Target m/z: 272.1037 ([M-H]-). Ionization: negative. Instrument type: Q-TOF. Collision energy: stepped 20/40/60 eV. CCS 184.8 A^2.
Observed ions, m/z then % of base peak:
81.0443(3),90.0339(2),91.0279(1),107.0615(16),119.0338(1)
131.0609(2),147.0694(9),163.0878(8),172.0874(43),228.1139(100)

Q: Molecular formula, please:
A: C14H15N3O3
Q: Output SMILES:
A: CCC(=O)Nc1cccc(-n2ncc(C(=O)O)c2C)c1
